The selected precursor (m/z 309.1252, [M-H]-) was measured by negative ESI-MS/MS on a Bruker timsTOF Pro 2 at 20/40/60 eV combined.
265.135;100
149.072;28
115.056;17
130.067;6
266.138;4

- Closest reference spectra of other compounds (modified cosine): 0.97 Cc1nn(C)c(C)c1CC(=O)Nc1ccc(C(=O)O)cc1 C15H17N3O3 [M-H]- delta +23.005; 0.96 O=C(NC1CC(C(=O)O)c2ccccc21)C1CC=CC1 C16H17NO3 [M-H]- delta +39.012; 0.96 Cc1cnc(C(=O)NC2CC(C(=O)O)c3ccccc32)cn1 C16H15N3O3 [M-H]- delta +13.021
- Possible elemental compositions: C18H18N2O3 (+2.4 ppm), C6H18F4N8S (+4.4 ppm), C14H22F3O2P (+4.9 ppm), C13H24F2N2S2 (-7.8 ppm); 38 CHNOPSFCl formulas within 10 ppm
- Candidate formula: C18H18N2O3
- Main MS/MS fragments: 265.135 C17H17N2O-; 149.072 C8H9N2O-; 130.067 C9H8N-; 115.056 C9H7-
- Best-matching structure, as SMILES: CCc1ccnc(C(=O)NC2CC(C(=O)O)c3ccccc32)c1
